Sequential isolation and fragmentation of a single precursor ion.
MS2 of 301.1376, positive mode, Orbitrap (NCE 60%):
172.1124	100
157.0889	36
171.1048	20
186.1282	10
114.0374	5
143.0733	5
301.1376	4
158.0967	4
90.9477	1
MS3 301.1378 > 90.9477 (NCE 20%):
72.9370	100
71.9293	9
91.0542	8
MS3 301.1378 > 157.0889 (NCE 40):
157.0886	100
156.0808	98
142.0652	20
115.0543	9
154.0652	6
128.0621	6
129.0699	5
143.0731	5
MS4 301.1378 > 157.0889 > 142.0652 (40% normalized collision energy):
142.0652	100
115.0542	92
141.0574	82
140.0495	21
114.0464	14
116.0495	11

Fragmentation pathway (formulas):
C17H21N2OS+ -(C6H10NOS)-> C11H11N+ -(CH3)-> C10H8N+
adduct	[M+H]+
formula	C17H20N2OS
smiles	CCc1ccc2nc(C)cc(C(=O)N3CCSCC3)c2c1
name	6-ETHYL-2-METHYL-4-(THIOMORPHOLINE-4-CARBONYL)QUINOLINE
